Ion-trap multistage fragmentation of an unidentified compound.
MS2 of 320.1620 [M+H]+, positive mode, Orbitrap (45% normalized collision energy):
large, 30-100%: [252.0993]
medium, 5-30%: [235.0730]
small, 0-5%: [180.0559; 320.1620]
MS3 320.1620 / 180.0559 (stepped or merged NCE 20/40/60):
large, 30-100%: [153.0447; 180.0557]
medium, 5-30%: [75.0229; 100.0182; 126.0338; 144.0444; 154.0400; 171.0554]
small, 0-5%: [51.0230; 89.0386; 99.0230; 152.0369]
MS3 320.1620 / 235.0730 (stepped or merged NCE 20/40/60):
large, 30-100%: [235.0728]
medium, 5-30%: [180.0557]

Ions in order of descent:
C17H18N7+, minus C5H11N gives C12H7N6+
- What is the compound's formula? C17H17N7
- What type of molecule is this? Pyridines and derivatives / Pyrazolylpyridines
- Putative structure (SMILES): Nc1ncnc2c1c(-c1cnc3[nH]ccc3c1)nn2C1CCCC1
